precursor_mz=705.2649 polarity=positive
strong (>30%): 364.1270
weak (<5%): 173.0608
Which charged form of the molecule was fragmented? [2M+Na]+
Enter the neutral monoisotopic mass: 341.1376
Anyone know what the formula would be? C18H19N3O4
Assigned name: 4-(3,7-dimethyl-1-benzofuran-2-carbonyl)-2-(5-methyl-1,3,4-oxadiazol-2-yl)morpholine
Compound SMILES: O1CCN(C(=O)c2oc3c(C)cccc3c2C)CC1c1nnc(C)o1
Instrument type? Bruker timsTOF Pro 2
Collision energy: 60 eV
Collision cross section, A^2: 254.1
